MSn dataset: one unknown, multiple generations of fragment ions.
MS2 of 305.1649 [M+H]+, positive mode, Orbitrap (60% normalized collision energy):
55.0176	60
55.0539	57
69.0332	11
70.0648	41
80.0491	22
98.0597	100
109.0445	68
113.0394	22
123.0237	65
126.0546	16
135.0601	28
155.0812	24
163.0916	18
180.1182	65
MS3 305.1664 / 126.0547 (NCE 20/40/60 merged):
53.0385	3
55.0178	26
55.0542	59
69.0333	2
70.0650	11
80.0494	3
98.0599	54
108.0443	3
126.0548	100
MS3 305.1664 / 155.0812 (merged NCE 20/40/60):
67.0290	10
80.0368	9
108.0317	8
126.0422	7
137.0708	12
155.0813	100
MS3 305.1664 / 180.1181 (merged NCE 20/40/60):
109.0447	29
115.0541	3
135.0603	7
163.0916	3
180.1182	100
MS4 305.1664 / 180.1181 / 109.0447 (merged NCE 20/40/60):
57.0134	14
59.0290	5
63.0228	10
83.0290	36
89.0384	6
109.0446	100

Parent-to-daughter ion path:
C17H22FN2O2+, minus C11H14FN gives C6H8NO2+
C17H22FN2O2+, minus C10H11F gives C7H11N2O2+
C17H22FN2O2+, minus C6H7NO2 gives C11H15FN+, minus C4H9N gives C7H6F+
Write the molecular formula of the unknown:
C17H21FN2O2
Predicted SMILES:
O=C1CC(C(=O)N2CCC(Cc3ccc(F)cc3)C2)CCN1
What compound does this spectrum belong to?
4-{3-[(4-fluorophenyl)methyl]pyrrolidine-1-carbonyl}piperidin-2-one
